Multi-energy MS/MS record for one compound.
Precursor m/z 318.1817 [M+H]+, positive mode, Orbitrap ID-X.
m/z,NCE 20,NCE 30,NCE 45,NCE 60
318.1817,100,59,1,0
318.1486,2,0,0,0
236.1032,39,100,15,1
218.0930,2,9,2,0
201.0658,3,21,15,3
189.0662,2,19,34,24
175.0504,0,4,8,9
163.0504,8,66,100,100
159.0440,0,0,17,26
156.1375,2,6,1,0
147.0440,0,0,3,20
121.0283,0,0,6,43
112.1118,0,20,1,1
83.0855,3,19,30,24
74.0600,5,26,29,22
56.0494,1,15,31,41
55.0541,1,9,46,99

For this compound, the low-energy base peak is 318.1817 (C17H24N3O3+) and the high-energy base peak is 163.0504 (C8H7N2O2+).
{"fragments": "236.1032 C11H14N3O3+; 201.0658 C11H9N2O2+; 189.0662 C10H9N2O2+; 163.0504 C8H7N2O2+; 159.0440 C10H7O2+; 147.0440 C9H7O2+; 112.1118 C7H14N+; 83.0855 C6H11+", "formula": "C17H23N3O3", "smiles": "OC(CNC1CCCCC1)COc1ccc(-c2nnco2)cc1"}
